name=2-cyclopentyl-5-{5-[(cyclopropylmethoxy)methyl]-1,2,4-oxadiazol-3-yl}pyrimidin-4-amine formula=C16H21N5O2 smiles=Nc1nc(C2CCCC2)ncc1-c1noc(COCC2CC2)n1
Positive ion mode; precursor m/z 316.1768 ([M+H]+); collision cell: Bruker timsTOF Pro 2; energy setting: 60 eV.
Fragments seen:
mid-size peaks (5 to 30%): 94.041, 96.081, 121.052, 134.059, 159.067, 161.081, 204.125, 205.111, 216.125
big peaks (over 30%): 147.067, 189.114
Ion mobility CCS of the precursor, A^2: 185.1
